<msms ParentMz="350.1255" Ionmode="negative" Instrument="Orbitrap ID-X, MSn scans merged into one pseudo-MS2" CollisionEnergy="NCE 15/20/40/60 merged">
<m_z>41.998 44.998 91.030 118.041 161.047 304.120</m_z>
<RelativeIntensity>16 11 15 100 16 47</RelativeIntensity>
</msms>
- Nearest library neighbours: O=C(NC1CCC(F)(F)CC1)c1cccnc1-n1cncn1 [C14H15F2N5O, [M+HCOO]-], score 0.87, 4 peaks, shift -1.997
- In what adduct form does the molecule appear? [M+HCOO]-
- What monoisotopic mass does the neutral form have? 305.1277
- Formula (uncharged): C17H15N5O
- Which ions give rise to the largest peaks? 304.120 C17H14N5O-, 161.047 C7H5N4O-, 118.041 C6H4N3-, 41.998 CNO-
- Can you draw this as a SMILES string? O=C(NCCc1c[nH]c2ccccc12)c1ccc2nccn2n1
